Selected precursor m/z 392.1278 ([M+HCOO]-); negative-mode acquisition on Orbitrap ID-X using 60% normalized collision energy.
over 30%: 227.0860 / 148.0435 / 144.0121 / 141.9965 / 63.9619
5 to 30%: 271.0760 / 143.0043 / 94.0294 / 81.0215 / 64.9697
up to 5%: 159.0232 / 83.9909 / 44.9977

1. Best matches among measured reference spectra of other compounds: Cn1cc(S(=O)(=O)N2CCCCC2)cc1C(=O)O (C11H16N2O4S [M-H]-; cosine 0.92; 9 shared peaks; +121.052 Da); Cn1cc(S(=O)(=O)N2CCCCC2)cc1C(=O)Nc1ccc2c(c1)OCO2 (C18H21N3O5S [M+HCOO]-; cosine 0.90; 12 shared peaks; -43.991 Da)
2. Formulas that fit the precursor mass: C20H17F4N (-0.3 ppm), C11H24Cl2FN5O2 (+1.4 ppm), C17H21N3O3S (-2.2 ppm), C15H20F3N3OS (+4.8 ppm); 38 CHNOPSFCl formulas within 5 ppm
3. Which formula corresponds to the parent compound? C17H21N3O3S
4. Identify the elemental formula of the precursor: C18H22N3O5S-
5. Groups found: amide; sulfonamide; benzene ring; piperidine
6. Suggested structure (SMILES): C1CCCCN1S(=O)(=O)c1cc(C(=O)Nc2ccccc2)n(C)c1
7. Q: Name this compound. 1-METHYL-N-PHENYL-4-(PIPERIDINE-1-SULFONYL)-1H-PYRROLE-2-CARBOXAMIDE
